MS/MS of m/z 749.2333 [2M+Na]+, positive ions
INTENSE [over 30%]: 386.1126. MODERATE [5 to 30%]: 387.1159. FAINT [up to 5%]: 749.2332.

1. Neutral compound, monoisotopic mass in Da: 363.1219
2. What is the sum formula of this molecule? C20H17N3O4
3. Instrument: Bruker timsTOF Pro 2
4. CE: 20/40/60 eV combined
5. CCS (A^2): 264.6
